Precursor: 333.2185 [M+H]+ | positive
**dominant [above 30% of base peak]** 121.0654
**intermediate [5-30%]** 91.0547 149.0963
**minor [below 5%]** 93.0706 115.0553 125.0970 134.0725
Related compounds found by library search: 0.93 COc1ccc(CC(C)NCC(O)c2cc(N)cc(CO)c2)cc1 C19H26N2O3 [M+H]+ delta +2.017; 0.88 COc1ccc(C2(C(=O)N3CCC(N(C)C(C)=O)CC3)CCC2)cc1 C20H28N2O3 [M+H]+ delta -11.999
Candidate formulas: C12H28N8OS (+1.6 ppm), C18H33ClO3 (-1.8 ppm), C19H28N2O3 (+3.7 ppm), C16H29F5O (-7.9 ppm), C12H25FN8O2 (+8.3 ppm); 19 CHNOPSFCl formulas within 10 ppm
Candidate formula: C19H28N2O3
Please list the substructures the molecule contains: methoxy; urea; benzene ring
SMILES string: CCC(NC(=O)NC1C2CCOC2C1(C)C)c1ccccc1OC
Compound: 3-{7,7-dimethyl-2-oxabicyclo[3.2.0]heptan-6-yl}-1-[1-(2-methoxyphenyl)propyl]urea
Instrument: Bruker timsTOF Pro 2
CE: 40 eV
CCS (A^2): 181.3
